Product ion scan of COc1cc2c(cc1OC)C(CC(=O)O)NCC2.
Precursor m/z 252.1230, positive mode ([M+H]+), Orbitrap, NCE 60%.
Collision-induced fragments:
intense [above 30% of base peak]: 148.075; 174.067; 176.070; 177.078; 192.102 | moderate [5-30%]: 131.073; 145.064; 150.067; 158.072; 159.044; 159.067; 160.075; 160.088; 161.083; 165.091; 189.091
